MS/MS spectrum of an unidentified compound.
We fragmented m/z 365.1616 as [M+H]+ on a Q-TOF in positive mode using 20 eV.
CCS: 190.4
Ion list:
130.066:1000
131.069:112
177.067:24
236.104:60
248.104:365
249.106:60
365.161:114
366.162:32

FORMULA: C20H20N4O3
SMILES: CCN(Cc1ccc2[nH]ccc2c1)C(=O)Nc1ccc2c(c1)OCC(=O)N2
